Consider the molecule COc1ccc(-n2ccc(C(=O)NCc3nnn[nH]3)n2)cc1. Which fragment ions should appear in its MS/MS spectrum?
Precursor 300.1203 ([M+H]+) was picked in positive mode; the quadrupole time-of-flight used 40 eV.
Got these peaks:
Intense (above 30% of base peak) at m/z 158.048	201.067 [C11H9N2O2+].
Moderate (5-30%) at m/z 118.065	121.065	130.053 [C8H6N2+]	141.045 [C9H5N2+]	142.053 [C9H6N2+]	146.060	173.071 [C10H9N2O+]	200.083 [C11H10N3O+].
Faint (below 5%) at m/z 91.054 [C7H7+]	129.045 [C8H5N2+]	145.076 [C9H9N2+]	185.059	186.042.
